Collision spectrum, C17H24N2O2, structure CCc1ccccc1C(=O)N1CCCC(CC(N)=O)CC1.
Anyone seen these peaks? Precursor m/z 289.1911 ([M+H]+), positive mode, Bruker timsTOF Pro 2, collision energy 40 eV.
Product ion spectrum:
<mass>77.0391 79.0547 91.0546 103.0547 105.0704 115.0547 133.0653</mass>
<height>6 8 7 7 45 11 100</height>
CCS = 166.6
